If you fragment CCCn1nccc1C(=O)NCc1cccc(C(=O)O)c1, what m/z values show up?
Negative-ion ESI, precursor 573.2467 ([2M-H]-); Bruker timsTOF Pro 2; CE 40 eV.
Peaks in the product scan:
m/z 104.0513 = 4% (C7H6N-), 109.0775 = 4% (C6H9N2-), 152.0830 = 5% (C7H10N3O-), 200.0829 = 4% (C11H10N3O-), 242.1302 = 24% (C14H16N3O-), 286.1199 = 100% (C15H16N3O3-).
CCS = 236.9
